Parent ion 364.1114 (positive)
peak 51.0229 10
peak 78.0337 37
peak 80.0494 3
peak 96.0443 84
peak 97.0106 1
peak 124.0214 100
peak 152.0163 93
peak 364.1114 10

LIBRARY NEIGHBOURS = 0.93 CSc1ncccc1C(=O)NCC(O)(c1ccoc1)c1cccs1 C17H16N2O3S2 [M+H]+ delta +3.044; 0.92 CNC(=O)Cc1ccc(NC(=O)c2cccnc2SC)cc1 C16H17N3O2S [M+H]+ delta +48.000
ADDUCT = [M+H]+
FORMULA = C20H17N3O2S
PRECURSOR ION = C20H18N3O2S+
SMILES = c1cccnc1SCC(=O)NN=Cc1cccc(Oc2ccccc2)c1
NAME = N'-(3-phenoxybenzylidene)-2-(2-pyridinylsulfanyl)acetohydrazide
INSTRUMENT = Orbitrap ID-X, MSn scans merged into one pseudo-MS2
COLLISION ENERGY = NCE 15/20/40/60 merged
